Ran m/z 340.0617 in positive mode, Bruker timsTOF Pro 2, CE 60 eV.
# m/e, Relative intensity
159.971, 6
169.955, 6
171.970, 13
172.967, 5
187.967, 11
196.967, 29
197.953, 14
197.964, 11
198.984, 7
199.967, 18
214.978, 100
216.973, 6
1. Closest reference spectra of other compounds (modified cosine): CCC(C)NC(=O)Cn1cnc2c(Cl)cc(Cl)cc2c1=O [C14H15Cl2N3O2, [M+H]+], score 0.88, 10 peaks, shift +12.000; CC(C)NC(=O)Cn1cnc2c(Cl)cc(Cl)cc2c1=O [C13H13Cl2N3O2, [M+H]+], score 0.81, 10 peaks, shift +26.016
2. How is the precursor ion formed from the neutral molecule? [M+H]+
3. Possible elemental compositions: C12H18ClNO6S (+0.3 ppm), C15H15Cl2N3O2 (+0.9 ppm), C9H20F2NO4PS2 (+1.4 ppm), C10H15Cl2F4N3O (+4.7 ppm), C11H11Cl2N9 (+8.8 ppm); 104 CHNOPSFCl formulas within 10 ppm
4. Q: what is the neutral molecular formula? C15H15Cl2N3O2
5. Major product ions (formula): 214.978 C8H5Cl2N2O+, 198.984 C8H5Cl2N2+, 197.953 C8H2Cl2NO+, 196.967 C8H3Cl2N2+
6. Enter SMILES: c12cc(Cl)cc(Cl)c1ncn(CC(=O)NC1CCCC1)c2=O
